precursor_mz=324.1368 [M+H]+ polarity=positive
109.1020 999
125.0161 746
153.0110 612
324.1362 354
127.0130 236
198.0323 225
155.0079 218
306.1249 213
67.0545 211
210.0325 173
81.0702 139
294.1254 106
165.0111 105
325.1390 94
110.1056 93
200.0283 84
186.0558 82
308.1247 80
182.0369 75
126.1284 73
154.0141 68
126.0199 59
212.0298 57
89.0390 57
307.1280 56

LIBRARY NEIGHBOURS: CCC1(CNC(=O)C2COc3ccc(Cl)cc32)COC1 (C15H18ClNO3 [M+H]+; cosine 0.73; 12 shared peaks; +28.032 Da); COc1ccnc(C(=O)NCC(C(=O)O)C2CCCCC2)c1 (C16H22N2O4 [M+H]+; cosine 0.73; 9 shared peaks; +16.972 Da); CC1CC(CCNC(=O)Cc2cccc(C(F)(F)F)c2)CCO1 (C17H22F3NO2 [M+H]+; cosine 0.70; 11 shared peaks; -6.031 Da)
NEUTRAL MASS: 323.1288
FORMULA: C17H22ClNO3
FRAGMENTS: 153.0110 C8H6ClO+, 125.0161 C7H6Cl+, 109.1020 C8H13+
SMILES: CC1CC(CCNC(=O)C2COc3ccc(Cl)cc32)CCO1
INSTRUMENT: Bruker timsTOF Pro 2
COLLISION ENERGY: 20/40/60 eV combined
CCS: 174.2
